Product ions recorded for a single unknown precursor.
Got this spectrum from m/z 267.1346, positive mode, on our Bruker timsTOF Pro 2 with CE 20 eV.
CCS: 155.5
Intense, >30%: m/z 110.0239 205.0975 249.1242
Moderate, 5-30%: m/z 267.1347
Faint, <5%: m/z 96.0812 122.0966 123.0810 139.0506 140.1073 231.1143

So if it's [M+H]+, the molecule itself is 267.1346 - 1.0073 = 266.1273 Da.
For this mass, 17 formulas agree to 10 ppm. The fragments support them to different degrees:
C13H18N2O4 +2.5 ppm, 98%
C11H20F2N2OS +3.3 ppm, 34%
C8H19ClN6O2 +5.7 ppm, 24%
Checked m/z 110.0239 again - fits C5H4NO2+ under C13H18N2O4, nothing fits under C11H20F2N2OS.
Most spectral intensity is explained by C13H18N2O4; it sits at +2.5 ppm with RDBE 6.
Formulas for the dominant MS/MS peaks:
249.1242 C13H17N2O3+, loss of water (H2O)
231.1143 C13H15N2O2+, loss of two waters (H4O2)
205.0975 C11H13N2O2+, loss of C2H6O2
140.1073 C8H14NO+, loss of C5H5NO3
110.0239 C5H4NO2+, loss of C8H15NO2
Confirmed: Cc1ocnc1C(=O)N1CCCC(CCC(=O)O)C1 (C13H18N2O4).
